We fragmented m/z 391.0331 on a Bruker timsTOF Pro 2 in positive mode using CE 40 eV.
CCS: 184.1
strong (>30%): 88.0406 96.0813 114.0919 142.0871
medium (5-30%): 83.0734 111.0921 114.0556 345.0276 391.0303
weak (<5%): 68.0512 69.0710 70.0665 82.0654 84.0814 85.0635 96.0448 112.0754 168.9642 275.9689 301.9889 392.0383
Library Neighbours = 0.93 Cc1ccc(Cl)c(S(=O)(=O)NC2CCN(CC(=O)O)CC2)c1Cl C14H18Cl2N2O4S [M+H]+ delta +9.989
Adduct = [M+H]+
Formula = C14H19BrN2O4S
Smiles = c1(Br)cc(C)cc(S(=O)(=O)NC2CCN(CC(=O)O)CC2)c1
Name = 2-[4-(3-bromo-5-methylbenzenesulfonamido)piperidin-1-yl]acetic acid
